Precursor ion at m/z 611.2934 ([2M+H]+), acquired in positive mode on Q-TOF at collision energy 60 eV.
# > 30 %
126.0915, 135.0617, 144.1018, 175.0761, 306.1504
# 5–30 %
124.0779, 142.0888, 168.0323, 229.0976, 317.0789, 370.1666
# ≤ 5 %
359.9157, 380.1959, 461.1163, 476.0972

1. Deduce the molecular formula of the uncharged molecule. C17H20FNO3
2. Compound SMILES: CC1CN(C(=O)CC=Cc2ccc(F)cc2)CCC1C(=O)O
